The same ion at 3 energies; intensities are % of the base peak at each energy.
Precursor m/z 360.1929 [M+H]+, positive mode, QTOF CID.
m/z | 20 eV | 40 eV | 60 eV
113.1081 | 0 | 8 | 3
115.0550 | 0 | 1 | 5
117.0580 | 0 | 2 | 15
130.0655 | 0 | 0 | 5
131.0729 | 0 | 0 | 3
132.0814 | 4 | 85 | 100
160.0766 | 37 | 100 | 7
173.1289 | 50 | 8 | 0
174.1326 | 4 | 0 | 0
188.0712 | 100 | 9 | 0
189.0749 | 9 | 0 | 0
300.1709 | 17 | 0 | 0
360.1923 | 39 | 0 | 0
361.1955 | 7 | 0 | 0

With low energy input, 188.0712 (C11H10NO2+) is the prominent product ion; with high energy input, 132.0814 (C9H10N+) is.
{"formula": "C19H25N3O4", "smiles": "CC(CC(=O)O)N1CCN(C(=O)CN2C(=O)CCc3ccccc32)CC1"}
